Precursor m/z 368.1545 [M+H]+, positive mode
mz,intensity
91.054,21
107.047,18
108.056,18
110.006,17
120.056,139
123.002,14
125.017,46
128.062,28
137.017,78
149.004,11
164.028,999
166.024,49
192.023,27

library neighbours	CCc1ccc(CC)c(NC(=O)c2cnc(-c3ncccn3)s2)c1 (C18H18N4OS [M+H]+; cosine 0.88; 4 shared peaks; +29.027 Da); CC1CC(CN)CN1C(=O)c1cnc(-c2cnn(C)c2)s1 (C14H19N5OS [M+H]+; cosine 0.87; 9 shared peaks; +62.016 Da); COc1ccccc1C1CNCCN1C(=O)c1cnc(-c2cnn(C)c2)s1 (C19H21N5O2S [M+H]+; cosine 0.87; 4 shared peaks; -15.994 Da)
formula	C19H21N5OS
precursor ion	C19H22N5OS+
fragments	164.028 C7H6N3S+; 137.017 C6H5N2S+; 125.017 C5H5N2S+
diagnostic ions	91.054 = benzyl/tropylium
smiles	Cn1cc(-c2ncc(C(=O)N3CC(CN)C(c4ccccc4)C3)s2)cn1
name	1-[(3R,4R)-1-[2-(1-methyl-1H-pyrazol-4-yl)-1,3-thiazole-5-carbonyl]-4-phenylpyrrolidin-3-yl]methanamine
instrument	Bruker timsTOF Pro 2
collision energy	60 eV
ccs	197.3
